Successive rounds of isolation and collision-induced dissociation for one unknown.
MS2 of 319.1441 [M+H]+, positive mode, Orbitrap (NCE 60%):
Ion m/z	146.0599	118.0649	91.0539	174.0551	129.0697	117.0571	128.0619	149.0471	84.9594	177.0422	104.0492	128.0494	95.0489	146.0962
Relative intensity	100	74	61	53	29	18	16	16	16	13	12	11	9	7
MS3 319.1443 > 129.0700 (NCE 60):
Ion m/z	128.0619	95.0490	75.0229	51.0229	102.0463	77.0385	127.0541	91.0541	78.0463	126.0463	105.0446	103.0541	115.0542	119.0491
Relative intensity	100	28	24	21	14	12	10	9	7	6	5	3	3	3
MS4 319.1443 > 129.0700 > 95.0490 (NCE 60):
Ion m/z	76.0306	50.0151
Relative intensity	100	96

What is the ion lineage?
C20H19N2O2+ -(C10H10N2O2)-> C10H9+
Proposed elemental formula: C20H18N2O2
SMILES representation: C1C=C(c2ccccc2)CN1C(=O)c1[nH]c2ccccc2c1OC
